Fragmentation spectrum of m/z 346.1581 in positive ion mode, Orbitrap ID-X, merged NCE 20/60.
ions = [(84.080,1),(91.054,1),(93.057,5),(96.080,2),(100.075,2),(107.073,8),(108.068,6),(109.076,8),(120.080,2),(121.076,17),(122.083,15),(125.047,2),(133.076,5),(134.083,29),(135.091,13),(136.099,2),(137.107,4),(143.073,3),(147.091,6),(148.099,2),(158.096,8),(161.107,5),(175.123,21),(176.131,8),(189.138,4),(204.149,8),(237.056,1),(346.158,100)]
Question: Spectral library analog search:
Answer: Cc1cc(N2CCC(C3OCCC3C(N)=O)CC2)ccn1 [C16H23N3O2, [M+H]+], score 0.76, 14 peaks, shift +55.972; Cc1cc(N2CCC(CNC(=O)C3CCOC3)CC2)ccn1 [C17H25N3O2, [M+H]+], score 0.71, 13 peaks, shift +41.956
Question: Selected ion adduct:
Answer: [M+H]+
Question: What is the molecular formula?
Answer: C18H23N3O2S
Question: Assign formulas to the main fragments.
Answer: 204.149 C12H18N3+, 175.123 C11H15N2+, 158.096 C11H12N+, 135.091 C8H11N2+, 134.083 C8H10N2+, 122.083 C7H10N2+, 121.076 C7H9N2+, 109.076 C6H9N2+
Question: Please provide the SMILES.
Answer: Cc1cc(N2CCC(CNS(=O)(=O)c3ccccc3)CC2)ccn1
